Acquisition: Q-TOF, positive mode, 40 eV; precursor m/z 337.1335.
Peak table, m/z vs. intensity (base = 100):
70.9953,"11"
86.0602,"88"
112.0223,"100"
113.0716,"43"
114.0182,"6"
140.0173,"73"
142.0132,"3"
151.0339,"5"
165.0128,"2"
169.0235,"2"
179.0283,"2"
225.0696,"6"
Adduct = [M+H]+
Formula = C15H20N4O3S
Groups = amide; morpholine; thiazole
Smiles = Cc1nc(CC(=O)N2CCOCC2c2nnc(C(C)C)o2)cs1
Name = 2-(2-methyl-1,3-thiazol-4-yl)-1-{3-[5-(propan-2-yl)-1,3,4-oxadiazol-2-yl]morpholin-4-yl}ethan-1-one
